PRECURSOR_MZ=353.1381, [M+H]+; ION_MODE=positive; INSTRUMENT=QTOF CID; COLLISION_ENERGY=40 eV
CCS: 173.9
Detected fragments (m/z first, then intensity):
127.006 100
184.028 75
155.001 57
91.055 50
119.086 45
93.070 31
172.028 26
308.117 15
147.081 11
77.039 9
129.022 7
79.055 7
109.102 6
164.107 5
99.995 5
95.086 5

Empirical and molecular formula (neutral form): C16H21ClN4O3
What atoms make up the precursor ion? C16H22ClN4O3+
Groups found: amide; piperidine; pyrimidine; aryl chloride
Write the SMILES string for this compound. Cc1ncc(Cl)c(C(=O)N2CCC(C3CCC(C(N)=O)O3)CC2)n1
What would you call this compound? (2R,5S)-5-[1-(5-chloro-2-methylpyrimidine-4-carbonyl)piperidin-4-yl]oxolane-2-carboxamide
